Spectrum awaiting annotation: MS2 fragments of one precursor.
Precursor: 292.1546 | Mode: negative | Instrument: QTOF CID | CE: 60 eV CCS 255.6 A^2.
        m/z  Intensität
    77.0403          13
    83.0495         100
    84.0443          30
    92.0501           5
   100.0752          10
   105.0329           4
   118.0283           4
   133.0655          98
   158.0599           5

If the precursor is [M-H]-, then M = 292.1546 + 1.0073 = 293.1619 Da.
Mass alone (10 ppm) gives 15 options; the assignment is C16H23NO4, error -2.8 ppm, RDBE 6.
Explaining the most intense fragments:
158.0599 C10H8NO-, loss of C6H14O3
133.0655 C9H9O-, loss of C7H13NO3
105.0329 C7H5O-, loss of C9H17NO3
100.0752 C5H10NO-, loss of C11H12O3
84.0443 C4H6NO-, loss of C12H16O3
83.0495 C5H7O-, loss of C11H15NO3
77.0403 C6H5-, loss of C10H17NO4
Proposed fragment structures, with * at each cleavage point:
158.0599 *C(=O)NC(C)(C)c1ccccc1*
105.0329 *c1ccccc1OC
100.0752 *NC(=O)C(*)C(C)C
84.0443 *C(=O)NC(*)(C)C
What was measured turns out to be COc1ccccc1C(C)(C)NC(=O)C(C(=O)O)C(C)C, i.e. C16H23NO4.
